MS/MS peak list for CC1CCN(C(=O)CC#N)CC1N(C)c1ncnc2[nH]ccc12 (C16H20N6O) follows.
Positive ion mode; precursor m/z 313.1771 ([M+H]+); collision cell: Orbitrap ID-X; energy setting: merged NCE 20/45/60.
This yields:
+++ [over 30%]: 149.0822 [C7H9N4+] / 313.1775 [C16H21N6O+]
++ [5 to 30%]: 56.0494 [C3H6N+] / 81.0697 [C6H9+] / 98.0963 [C6H12N+] / 124.0757 [C7H10NO+] / 165.1023 [C9H13N2O+] / 173.0825 [C9H9N4+]
